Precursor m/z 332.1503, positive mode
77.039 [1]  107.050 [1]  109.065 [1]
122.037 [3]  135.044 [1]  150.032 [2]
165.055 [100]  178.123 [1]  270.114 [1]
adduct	[M+H]+
formula	C18H21NO5
fragments	165.055 C9H9O3+; 122.037 C7H6O2+
rdbe	9
groups	amide, alcohol, methoxy, benzene ring
smiles	CCOc1ccc(NC(=O)c2ccc(OC)cc2OC)cc1CO
instrument	Bruker timsTOF Pro 2
collision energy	40 eV
ccs	183.8
